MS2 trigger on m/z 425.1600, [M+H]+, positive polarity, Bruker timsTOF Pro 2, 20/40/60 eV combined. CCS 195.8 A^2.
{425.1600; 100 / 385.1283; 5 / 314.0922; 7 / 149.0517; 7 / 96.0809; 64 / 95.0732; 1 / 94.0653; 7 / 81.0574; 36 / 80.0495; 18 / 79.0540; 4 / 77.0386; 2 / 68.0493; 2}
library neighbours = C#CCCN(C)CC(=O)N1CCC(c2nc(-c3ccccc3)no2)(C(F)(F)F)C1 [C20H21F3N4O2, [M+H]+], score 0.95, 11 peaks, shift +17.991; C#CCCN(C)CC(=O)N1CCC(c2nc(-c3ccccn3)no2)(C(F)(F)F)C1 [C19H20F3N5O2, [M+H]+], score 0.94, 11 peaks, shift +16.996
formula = C20H20F4N4O2
fragments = 385.1283 C17H17F4N4O2+; 96.0809 C6H10N+; 94.0653 C6H8N+; 80.0495 C5H6N+; 79.0540 C6H7+
diagnostic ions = 77.0386 = phenyl
smiles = C#CCCN(C)CC(=O)N1CCC(c2nc(-c3cccc(F)c3)no2)(C(F)(F)F)C1
